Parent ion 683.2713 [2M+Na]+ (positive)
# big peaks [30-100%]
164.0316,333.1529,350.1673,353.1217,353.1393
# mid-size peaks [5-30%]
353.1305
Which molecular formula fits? C18H22N2O2S. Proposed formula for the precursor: C36H44N4NaO4S2+. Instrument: Bruker timsTOF Pro 2. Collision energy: stepped 20/40/60 eV. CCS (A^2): 247.3.
